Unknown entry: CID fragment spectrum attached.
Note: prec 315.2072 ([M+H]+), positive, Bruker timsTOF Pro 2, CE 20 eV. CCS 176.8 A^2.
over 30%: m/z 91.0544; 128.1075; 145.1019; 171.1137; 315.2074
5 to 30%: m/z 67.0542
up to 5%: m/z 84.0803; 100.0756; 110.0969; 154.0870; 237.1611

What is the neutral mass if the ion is [M+H]+? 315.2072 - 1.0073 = 314.1999 Da.
Mass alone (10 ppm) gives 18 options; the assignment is C19H26N2O2, error +1.6 ppm, RDBE 8.
Consistent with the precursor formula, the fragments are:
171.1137 C8H15N2O2+, loss of C11H12
145.1019 C11H13+, loss of C8H14N2O2
128.1075 C7H14NO+, loss of C12H13NO
91.0544 C7H7+, loss of C12H20N2O2; benzyl/tropylium
67.0542 C5H7+, loss of C14H20N2O2
Everything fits O=C(NC(c1ccccc1)C1CCC1)N1CCOC2(CCC2)C1, a C19H26N2O2 molecule.
